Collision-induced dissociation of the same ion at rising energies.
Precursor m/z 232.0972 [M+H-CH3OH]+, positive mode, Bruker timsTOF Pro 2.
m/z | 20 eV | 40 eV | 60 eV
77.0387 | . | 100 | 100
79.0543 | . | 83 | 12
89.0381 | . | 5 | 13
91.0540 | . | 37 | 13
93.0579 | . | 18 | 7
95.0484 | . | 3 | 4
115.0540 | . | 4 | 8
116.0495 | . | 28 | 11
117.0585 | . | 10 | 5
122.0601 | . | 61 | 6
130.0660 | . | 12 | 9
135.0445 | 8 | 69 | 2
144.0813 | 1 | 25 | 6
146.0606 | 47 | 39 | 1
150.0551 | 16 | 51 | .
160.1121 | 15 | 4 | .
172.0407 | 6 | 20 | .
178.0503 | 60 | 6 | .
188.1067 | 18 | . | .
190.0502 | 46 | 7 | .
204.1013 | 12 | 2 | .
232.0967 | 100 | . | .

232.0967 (C13H14NO3+) dominates at low energy and 77.0387 (C6H5+) at high energy.
Assigned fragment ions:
204.1013 C12H14NO2+; 190.0502 C10H8NO3+; 188.1067 C12H14NO+; 178.0503 C9H8NO3+; 172.0407 C10H6NO2+; 160.1121 C11H14N+; 150.0551 C8H8NO2+; 146.0606 C9H8NO+
Top-ranked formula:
C14H17NO4
Identity:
4-(2-cyclopropyl-2-methoxyacetamido)-2-methylbenzoic acid
Top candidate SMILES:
N(C(=O)C(OC)C1CC1)c1ccc(C(=O)O)c(C)c1
